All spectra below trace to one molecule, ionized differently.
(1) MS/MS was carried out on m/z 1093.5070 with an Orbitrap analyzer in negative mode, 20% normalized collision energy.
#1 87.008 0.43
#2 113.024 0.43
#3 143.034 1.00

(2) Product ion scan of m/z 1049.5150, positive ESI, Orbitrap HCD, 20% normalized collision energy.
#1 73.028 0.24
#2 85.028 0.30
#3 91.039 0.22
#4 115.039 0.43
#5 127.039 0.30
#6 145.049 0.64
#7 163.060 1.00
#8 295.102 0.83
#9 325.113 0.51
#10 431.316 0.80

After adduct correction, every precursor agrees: 1048.5088 from 1093.5070 as [M+HCOO]-, 1048.5077 from 1049.5150 as [M+H]+.
Assigned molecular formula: C50H80O23. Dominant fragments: from the [M+HCOO]- precursor, 113.024 C5H5O3-, 87.008 C3H3O3-. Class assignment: Lipids and lipid-like molecules / Steroids and steroid derivatives. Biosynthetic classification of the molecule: Terpenoids; Steroids; Spirostane steroids. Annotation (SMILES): CC1CCC2(OC1)OC1CC3C4CCC5CC(OC6OC(CO)C(OC7OC(CO)C(O)C(OC8OCC(O)C(O)C8O)C7OC7OC(CO)C(O)C(O)C7O)C(O)C6O)CCC5(C)C4CC(=O)C3(C)C1C2C.
